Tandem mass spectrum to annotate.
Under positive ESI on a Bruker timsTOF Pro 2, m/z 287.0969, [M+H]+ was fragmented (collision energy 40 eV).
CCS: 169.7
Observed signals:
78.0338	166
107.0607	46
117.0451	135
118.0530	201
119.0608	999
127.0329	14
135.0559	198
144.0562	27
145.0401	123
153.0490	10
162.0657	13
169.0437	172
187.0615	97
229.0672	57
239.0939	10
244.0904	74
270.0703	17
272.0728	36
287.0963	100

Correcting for [M+H]+, the parent compound comes out at 287.0969 - 1.0073 = 286.0896 Da.
The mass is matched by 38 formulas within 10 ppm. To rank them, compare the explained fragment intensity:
C14H14N4OS +2.8 ppm, 82%
C12H16FN2O3P +4.8 ppm, 74%
C11H12F2N4O3 +6.6 ppm, 73%
C11H15FN4O2S -1.2 ppm, 72%
C13H16ClFN2O2 +4.2 ppm, 72%
Best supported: C14H14N4OS, mass error +2.8 ppm, RDBE 10.
Assigned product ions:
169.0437 C7H9N2OS+, loss of C7H6N2
145.0401 C8H5N2O+, loss of C6H10N2S
119.0608 C7H7N2+, loss of C7H8N2OS
118.0530 C7H6N2+, loss of C7H9N2OS
117.0451 C7H5N2+, loss of C7H10N2OS
The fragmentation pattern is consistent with CCc1nc(NC(=O)c2ccc3nccn3c2)sc1C, formula C14H14N4OS.
